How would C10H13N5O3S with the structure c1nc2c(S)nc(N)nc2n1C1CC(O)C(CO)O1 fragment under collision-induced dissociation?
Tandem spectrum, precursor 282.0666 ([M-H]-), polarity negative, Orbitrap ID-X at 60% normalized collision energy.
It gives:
132.0313[100] <C5H2N5->
166.0191[15] <C5H4N5S->
107.0360[13]
131.0234[13] <C5HN5->
66.0093[11]
57.9752[9]
158.0470[9] <C7H4N5->
123.9971[5]
105.0203[3]
82.0407[3]
59.0134[3] <C2H3O2->
